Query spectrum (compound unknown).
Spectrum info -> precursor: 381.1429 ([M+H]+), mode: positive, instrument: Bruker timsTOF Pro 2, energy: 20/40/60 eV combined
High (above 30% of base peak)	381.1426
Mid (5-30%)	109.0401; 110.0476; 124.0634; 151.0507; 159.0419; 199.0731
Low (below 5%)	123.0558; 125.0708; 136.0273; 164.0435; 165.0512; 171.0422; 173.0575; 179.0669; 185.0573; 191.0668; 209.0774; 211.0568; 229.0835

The [M+H]+ assignment implies a neutral mass of 381.1429 - 1.0073 = 380.1356 Da.
Taking C19H19F3N2O3 from the 128 candidates at 10 ppm (+2.2 ppm error, RDBE 10).
Taking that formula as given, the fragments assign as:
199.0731 C11H10F3+, loss of C8H10N2O3
179.0669 C11H9F2+, loss of C8H11FN2O3
159.0419 C8H6F3+, loss of C11H14N2O3
151.0507 C7H7N2O2+, loss of C12H13F3O
124.0634 C6H8N2O+, loss of C13H12F3O2
110.0476 C5H6N2O+, loss of C14H14F3O2
109.0401 C5H5N2O+, loss of C14H15F3O2
Pieces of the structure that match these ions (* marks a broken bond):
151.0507 *C(=O)Nc1ccc(OC)nc1
124.0634 *Nc1ccc(OC)nc1
110.0476 *Nc1ccc(O*)nc1
109.0401 *Nc1ccc(O*)nc1
Everything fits N-(6-methoxypyridin-3-yl)-4-[3-(trifluoromethyl)phenyl]oxane-4-carboxamide, C19H19F3N2O3, SMILES COc1ccc(NC(=O)C2(c3cccc(C(F)(F)F)c3)CCOCC2)cn1.
